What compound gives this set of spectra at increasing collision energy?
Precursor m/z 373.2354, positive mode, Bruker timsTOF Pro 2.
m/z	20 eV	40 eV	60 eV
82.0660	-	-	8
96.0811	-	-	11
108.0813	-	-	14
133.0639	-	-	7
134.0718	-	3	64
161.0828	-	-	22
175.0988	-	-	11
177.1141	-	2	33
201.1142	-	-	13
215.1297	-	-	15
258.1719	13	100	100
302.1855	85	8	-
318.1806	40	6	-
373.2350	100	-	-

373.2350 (C19H29N6O2+) dominates at low energy and 258.1719 (C14H20N5+) at high energy.
Question: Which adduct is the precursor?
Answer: [M+H]+
Question: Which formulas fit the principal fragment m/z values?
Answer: 318.1806 C15H22N6O2+; 258.1719 C14H20N5+; 215.1297 C12H15N4+; 201.1142 C11H13N4+; 177.1141 C9H13N4+; 175.0988 C9H11N4+; 161.0828 C8H9N4+; 134.0718 C7H8N3+
Question: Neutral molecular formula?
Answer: C19H28N6O2
Question: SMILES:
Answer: C(=O)(NOC(C)C=C)N1CCc2nnc(N3CC4CN(C)CC4C3)cc2C1
